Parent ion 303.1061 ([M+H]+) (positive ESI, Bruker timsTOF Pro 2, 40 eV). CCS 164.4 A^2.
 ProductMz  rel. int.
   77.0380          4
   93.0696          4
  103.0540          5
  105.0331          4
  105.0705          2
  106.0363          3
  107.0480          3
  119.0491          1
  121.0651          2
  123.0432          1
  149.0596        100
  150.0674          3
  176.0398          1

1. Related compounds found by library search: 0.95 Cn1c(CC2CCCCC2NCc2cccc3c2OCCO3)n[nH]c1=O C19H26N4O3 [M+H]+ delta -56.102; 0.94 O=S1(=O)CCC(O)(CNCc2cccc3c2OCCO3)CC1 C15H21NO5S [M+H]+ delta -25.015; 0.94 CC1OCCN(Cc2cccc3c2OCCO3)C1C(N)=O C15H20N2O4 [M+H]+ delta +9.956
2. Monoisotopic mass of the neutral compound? 302.0977
3. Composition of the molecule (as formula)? C17H18O3S
4. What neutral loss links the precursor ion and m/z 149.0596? C8H10OS
5. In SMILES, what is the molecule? c1ccc(CS(=O)Cc2ccccc2C)c2c1OCCO2
